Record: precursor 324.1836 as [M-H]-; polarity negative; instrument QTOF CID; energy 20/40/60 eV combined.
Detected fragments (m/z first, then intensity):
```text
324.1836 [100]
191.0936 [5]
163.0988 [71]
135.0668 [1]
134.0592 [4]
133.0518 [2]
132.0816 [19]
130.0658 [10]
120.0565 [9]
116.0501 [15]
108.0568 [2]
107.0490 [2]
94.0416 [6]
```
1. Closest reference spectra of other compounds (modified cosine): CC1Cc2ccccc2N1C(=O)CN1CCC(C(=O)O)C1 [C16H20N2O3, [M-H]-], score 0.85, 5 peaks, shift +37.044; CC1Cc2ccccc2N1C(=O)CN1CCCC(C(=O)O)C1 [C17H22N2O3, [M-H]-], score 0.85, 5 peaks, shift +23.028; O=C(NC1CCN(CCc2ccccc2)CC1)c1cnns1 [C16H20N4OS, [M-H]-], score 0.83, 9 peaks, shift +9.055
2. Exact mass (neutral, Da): 325.1903
3. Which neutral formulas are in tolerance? C18H23N5O (+1.9 ppm), C14H28FNO6 (+2.5 ppm), C10H27N7O3S (+3.9 ppm), C14H31NO5S (-4.4 ppm); 21 CHNOPSFCl formulas within 10 ppm
4. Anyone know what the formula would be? C18H23N5O
5. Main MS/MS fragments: 163.0988 C8H11N4-, 132.0816 C9H10N-, 130.0658 C9H8N-, 120.0565 C6H6N3-, 116.0501 C8H6N-
6. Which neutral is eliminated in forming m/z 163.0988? C10H11NO
7. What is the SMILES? CC1Cc2ccccc2N1C(=O)CN1CCC(c2nnc[nH]2)CC1
